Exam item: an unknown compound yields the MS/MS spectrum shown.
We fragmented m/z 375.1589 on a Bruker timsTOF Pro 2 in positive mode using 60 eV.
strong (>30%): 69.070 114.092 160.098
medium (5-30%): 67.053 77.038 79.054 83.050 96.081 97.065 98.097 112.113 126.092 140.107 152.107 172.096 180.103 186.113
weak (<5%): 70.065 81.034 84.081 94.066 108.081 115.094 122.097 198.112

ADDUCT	[M+H]+
NEUTRAL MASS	374.1512
PRECURSOR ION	C16H27N2O6S+
FRAGMENTS	160.098 C7H14NO3+; 140.107 C8H14NO+; 114.092 C6H12NO+; 96.081 C6H10N+; 69.070 C5H9+
FORMULA	C16H26N2O6S
RDBE	5
GROUPS	carboxylic acid, amide, alcohol, sulfonamide, piperidine
SMILES	O=C(O)C(O)C1CCCN(S(=O)(=O)C2CN(C(=O)C3CCCC3)C2)C1
